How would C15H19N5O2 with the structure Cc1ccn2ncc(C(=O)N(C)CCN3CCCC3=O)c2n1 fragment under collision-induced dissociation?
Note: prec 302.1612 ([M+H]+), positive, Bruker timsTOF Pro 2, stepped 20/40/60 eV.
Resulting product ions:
- dominant (above 30% of base peak): 160.051
- intermediate (5-30%): 132.056 125.108 105.045
- minor (below 5%): 302.162 112.076 78.034
Collision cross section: 164.4
